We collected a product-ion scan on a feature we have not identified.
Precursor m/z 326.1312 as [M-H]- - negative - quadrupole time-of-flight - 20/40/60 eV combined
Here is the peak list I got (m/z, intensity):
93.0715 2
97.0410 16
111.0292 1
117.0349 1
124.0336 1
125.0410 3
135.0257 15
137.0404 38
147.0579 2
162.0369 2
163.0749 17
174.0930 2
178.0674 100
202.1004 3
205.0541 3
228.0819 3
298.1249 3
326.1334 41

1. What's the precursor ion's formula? C18H17FN3O2-
2. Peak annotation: 178.0674 C10H9FNO-; 137.0404 C8H6FO-; 135.0257 C8H4FO-; 97.0410 C4H5N2O-
3. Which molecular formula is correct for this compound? C18H18FN3O2
4. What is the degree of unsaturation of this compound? 11
5. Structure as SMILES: C(C)(NC(=O)CCC1(CCC#C)N=N1)c1cc2cc(F)ccc2o1
